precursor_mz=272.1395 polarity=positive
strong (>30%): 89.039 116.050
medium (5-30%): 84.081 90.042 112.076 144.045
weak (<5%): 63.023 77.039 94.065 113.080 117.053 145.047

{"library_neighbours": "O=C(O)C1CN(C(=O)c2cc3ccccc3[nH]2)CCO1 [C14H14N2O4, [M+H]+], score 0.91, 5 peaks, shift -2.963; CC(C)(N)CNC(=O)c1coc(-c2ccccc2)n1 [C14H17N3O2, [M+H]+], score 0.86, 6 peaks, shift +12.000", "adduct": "[M+H]+", "formula": "C15H17N3O2", "smiles": "NC(=O)C1CCN(C(=O)c2cc3ccccc3[nH]2)CC1", "instrument": "Bruker timsTOF Pro 2", "collision_energy": "60 eV", "ccs": "161.8"}
